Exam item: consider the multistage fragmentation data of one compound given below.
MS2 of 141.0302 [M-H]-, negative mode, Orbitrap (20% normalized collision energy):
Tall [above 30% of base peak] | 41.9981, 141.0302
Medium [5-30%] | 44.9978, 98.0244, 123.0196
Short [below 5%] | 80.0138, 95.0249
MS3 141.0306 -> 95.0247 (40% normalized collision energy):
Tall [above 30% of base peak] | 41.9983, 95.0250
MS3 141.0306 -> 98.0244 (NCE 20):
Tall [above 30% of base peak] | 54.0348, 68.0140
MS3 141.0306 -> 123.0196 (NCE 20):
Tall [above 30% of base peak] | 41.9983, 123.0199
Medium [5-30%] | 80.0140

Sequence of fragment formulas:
C5H5N2O3- -(CH2O2)-> C4H3N2O-
C5H5N2O3- -(CHNO)-> C4H4NO2-
C5H5N2O3- -(H2O)-> C5H3N2O2-
{"formula": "C5H6N2O3", "name": "5-Hydroxymethyluracil", "smiles": "O=c1[nH]cc(CO)c(=O)[nH]1"}
